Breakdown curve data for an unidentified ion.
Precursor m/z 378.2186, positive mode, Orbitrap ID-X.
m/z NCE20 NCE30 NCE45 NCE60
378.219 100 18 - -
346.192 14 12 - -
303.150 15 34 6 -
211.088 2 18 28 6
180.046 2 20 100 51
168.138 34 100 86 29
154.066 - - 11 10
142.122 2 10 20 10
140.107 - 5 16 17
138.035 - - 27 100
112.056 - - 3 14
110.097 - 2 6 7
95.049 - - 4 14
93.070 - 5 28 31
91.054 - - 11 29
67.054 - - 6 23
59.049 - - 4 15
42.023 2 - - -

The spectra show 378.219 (C20H29FN3O3+) as the strongest signal at low energy, with 138.035 (C7H5FNO+) taking its place at high energy.
ADDUCT: [M+H]+
FRAGMENTS: 346.192 C19H25FN3O2+, 303.150 C17H20FN2O2+, 211.088 C10H12FN2O2+, 180.046 C9H7FNO2+, 168.138 C10H18NO+, 154.066 C8H9FNO+, 142.122 C8H16NO+, 140.107 C8H14NO+
FORMULA: C20H28FN3O3
SMILES: COCCN1C2CCC1CC(N(C)C(=O)c1ccc(NC(C)=O)c(F)c1)C2
